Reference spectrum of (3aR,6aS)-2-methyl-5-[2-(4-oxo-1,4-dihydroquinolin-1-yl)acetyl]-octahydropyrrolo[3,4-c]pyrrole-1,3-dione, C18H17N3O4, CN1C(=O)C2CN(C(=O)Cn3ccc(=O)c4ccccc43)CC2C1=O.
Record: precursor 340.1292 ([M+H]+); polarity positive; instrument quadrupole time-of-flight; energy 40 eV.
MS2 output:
[153.067, 25; 158.061, 18; 159.068, 16; 167.082, 100; 186.056, 21; 195.077, 8; 340.130, 76]
